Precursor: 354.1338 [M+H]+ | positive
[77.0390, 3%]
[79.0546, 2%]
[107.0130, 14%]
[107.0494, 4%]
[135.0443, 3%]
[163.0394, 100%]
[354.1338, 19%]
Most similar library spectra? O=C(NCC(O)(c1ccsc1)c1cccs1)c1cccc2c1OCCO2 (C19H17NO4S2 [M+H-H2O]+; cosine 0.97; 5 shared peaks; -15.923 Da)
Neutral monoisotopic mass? 353.1263
Formulas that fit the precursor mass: C20H19NO5 (+0.6 ppm), C12H24Cl2F3N3O (+4.7 ppm), C16H15N7O3 (+8.2 ppm); 77 CHNOPSFCl formulas within 10 ppm
Formula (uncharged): C20H19NO5
Groups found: carboxylic acid, amide, benzene ring, pyrrolidine
Predicted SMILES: O=C(O)C1CN(C(=O)c2cccc3c2OCCO3)CC1c1ccccc1
Instrument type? Bruker timsTOF Pro 2
Which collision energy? 20/40/60 eV combined
CCS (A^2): 181.8
